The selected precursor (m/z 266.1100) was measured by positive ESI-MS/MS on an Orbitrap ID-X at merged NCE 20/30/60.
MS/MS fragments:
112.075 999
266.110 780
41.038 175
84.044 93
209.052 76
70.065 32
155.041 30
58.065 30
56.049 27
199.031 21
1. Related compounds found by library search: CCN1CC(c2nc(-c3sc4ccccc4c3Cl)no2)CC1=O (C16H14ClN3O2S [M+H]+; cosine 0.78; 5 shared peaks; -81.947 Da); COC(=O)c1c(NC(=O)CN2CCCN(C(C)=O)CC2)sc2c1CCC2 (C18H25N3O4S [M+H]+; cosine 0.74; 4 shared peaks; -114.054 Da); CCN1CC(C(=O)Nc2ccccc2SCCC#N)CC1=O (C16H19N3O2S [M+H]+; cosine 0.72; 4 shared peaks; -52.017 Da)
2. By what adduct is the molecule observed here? [M+H]+
3. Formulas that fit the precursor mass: C13H13F2N3O (+0.2 ppm), C8H19N5OS2 (-1.4 ppm), C15H17ClFN (-2.4 ppm), C10H14F3N3O2 (-4.1 ppm), C10H20ClN3OS (+4.4 ppm); 8 CHNOPSFCl formulas within 5 ppm
4. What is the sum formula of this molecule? C13H13F2N3O
5. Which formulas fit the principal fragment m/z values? 112.075 C6H10NO+, 84.044 C4H6NO+, 41.038 C3H5+
6. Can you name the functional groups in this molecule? amide, benzene ring, imidazole, aryl fluoride
7. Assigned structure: Fc1cc2ncn(CCC(=O)NC3CC3)c2cc1F
